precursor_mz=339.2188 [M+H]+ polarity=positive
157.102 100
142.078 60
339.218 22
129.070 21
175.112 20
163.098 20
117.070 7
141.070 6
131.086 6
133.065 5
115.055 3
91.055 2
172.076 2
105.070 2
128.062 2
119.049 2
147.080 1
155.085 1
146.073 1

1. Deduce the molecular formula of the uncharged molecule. C20H26N4O
2. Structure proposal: CCC(C)(C)c1ccccc1C(=O)N1CCn2c(nnc2C2CC2)C1
3. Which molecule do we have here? 3-cyclopropyl-7-[2-(2-methylbutan-2-yl)benzoyl]-5H,6H,7H,8H-[1,2,4]triazolo[4,3-a]pyrazine
4. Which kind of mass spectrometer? Bruker timsTOF Pro 2
5. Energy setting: 40 eV
6. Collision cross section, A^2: 186.2
